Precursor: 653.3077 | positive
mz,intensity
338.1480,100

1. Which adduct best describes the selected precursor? [2M+Na]+
2. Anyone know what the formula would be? C17H21N3O3
3. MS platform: Bruker timsTOF Pro 2
4. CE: stepped 20/40/60 eV
5. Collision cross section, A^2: 244.8
